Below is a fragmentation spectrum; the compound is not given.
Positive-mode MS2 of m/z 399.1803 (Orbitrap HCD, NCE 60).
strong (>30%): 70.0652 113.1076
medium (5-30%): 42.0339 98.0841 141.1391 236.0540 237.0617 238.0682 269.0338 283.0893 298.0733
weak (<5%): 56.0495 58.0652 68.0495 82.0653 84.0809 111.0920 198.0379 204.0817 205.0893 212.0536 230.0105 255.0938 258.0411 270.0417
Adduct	[M]+
Neutral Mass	399.1803
Fragments	238.0682 C15H12NS+, 141.1391 C8H17N2+, 113.1076 C6H13N2+, 98.0841 C5H10N2+, 70.0652 C4H8N+
Formula	C22H29N3S2
Rdbe	10
Smiles	CCSc1ccc2c(c1)N(CCCN1CCN(C)CC1)c1ccccc1S2
Name	thiethylperazine
